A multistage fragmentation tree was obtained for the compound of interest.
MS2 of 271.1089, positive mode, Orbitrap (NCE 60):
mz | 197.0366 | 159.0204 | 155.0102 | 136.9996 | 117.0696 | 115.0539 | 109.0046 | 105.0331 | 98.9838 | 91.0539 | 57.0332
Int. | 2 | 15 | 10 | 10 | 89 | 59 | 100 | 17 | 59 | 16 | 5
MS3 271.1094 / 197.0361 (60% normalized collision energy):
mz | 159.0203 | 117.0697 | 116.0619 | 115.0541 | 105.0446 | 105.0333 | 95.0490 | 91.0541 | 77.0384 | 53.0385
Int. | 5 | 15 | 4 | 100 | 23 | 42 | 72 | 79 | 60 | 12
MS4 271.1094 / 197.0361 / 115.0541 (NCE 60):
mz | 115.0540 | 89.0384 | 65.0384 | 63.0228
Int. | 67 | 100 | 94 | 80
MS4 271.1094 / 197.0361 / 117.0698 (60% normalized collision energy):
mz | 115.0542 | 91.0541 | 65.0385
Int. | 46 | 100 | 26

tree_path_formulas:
C13H20O4P+, minus C4H10O gives C9H10O3P+, minus H3O3P gives C9H7+
C13H20O4P+, minus C4H10O gives C9H10O3P+, minus HO3P gives C9H9+
- Ion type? [M+H]+
- Formula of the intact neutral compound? C13H19O4P
- Proposed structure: CCOP(=O)(OCC)C(C)C(=O)c1ccccc1
